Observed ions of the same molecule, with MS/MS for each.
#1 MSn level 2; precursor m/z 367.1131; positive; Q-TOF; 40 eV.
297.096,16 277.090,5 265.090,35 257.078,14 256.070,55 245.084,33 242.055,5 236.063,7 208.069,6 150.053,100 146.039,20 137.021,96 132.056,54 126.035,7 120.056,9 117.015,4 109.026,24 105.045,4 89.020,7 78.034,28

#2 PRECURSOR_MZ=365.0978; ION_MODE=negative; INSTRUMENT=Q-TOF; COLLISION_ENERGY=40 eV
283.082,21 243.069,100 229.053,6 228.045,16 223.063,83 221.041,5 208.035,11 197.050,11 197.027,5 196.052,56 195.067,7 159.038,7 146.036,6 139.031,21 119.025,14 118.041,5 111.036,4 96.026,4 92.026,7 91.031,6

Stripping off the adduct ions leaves 366.1058 from 367.1131 as [M+H]+; 366.1051 from 365.0978 as [M-H]-.
{"formula": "C15H13F3N6O2", "fragments": "from the [M-H]- precursor, 283.082 C12H10F3N4O-, 243.069 C12H8FN4O-, 196.052 C11H6N3O-, 119.025 C6H3N2O-, 92.026 C4H2N3-", "smiles": "FC(F)(F)C1(c2nc(-c3ccccn3)no2)CCN(Cc2cnon2)C1"}
